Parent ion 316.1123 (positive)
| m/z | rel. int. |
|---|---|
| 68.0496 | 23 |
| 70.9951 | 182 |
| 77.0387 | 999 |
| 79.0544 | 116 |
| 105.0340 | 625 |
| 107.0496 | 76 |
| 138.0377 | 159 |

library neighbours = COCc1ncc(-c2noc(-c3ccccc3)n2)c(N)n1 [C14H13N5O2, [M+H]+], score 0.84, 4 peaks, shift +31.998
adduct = [M+H]+
formula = C16H17N3O2S
fragments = 138.0377 C7H8NS+; 105.0340 C7H5O+; 77.0387 C6H5+
diagnostic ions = 105.0340 = benzoyl, 77.0387 = phenyl
smiles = O=C(CNC(=O)c1ccccc1)NCc1csc(C2CC2)n1
instrument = Bruker timsTOF Pro 2
collision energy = 60 eV
ccs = 171.1
